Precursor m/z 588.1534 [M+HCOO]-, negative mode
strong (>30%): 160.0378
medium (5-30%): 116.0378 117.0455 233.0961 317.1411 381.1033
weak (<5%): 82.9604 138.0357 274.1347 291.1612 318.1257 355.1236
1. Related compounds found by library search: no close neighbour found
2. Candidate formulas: C26H24F3N5O3S (0.0 ppm), C27H33Cl2F2NO2S (-4.6 ppm), C16H32ClF2N5O9S (-4.7 ppm), C14H31ClFN7O10S (+4.8 ppm), C31H24ClF2N3O2 (+4.9 ppm); 266 CHNOPSFCl formulas within 5 ppm
3. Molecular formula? C26H24F3N5O3S
4. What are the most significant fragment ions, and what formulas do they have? 317.1411 C19H17N4O-; 160.0378 C7H5F3N-; 117.0455 C7H5N2-
5. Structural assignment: NS(=O)(=O)c1ccc(-n2nc(CCCNC(=O)Nc3ccc(C(F)(F)F)cc3)cc2-c2ccccc2)cc1
6. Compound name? PTUPB
7. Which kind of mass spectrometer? Orbitrap ID-X
8. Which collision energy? NCE 60
